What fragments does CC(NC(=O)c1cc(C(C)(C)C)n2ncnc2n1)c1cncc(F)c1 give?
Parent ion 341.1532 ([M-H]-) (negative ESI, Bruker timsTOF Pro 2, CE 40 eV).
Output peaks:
- > 30 %: 148.088
- 5–30 %: 96.026 [C5H3FN-] / 150.023 / 165.045
- ≤ 5 %: 93.022 / 150.104 / 165.048 [C8H6FN2O-] / 175.097 / 325.125 [C16H14FN6O-]
Ion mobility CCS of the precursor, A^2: 187.7
